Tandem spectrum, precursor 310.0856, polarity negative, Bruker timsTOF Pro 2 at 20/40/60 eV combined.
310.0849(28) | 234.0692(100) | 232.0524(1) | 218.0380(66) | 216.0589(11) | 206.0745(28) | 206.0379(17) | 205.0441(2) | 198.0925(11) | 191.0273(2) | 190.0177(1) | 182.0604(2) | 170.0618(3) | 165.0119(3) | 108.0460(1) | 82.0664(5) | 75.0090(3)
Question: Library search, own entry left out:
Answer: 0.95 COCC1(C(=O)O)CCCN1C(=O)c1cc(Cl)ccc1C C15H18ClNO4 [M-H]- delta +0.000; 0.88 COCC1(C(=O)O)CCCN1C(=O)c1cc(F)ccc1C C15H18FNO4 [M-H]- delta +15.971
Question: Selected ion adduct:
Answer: [M-H]-
Question: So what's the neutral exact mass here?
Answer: 311.0924
Question: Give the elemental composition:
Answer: C15H18ClNO4
Question: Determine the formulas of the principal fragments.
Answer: 234.0692 C13H13ClNO-, 218.0380 C12H9ClNO-, 206.0745 C12H13ClN-
Question: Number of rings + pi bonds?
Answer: 7
Question: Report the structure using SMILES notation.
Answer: COCC1(C(=O)O)CCCN1C(=O)c1cccc(Cl)c1C
Question: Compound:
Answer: 1-(3-chloro-2-methylbenzoyl)-2-(methoxymethyl)pyrrolidine-2-carboxylic acid
